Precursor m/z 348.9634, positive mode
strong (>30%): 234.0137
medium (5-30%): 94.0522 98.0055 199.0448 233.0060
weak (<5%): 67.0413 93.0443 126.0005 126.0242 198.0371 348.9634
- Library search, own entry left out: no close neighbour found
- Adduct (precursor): [M+H]+
- Molecular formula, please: C12H10Cl2N2O2S2
- Main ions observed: 234.0137 C12H9ClNS+; 199.0448 C12H9NS+; 98.0055 C4H4NS+
- Output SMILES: Cc1cc(Cl)c(Sc2ccncc2S(N)(=O)=O)c(Cl)c1
- Which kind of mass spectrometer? Orbitrap ID-X
- CE: NCE 60%
